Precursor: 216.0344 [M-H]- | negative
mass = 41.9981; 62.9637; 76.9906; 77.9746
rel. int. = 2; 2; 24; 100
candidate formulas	C7H9FN3O2P (+0.2 ppm), C8H9ClFN3O (-0.7 ppm), C6H5F2N5O2 (+2.5 ppm), C8H11NO4S (+3.7 ppm), C10H13Cl2N (-3.8 ppm); 9 CHNOPSFCl formulas within 5 ppm
formula	C7H9FN3O2P
groups	amide, benzene ring, aryl fluoride
smiles	NP(N)(=O)NC(=O)c1ccc(F)cc1
name	Flurofamide
instrument	Orbitrap ID-X
collision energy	60% (normalized)
